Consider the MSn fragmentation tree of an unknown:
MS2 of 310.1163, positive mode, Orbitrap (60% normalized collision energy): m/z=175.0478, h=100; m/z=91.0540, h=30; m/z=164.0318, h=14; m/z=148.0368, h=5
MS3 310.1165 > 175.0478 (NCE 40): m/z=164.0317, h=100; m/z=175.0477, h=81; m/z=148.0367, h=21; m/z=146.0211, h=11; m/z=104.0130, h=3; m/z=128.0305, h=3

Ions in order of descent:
C15H15F3N3O+ -(C8H9NO)-> C7H6F3N2+
Ionized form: [M+H]+. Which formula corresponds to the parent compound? C15H14F3N3O. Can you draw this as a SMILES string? O=C(CNc1ccc(C(F)(F)F)cn1)NCc1ccccc1.
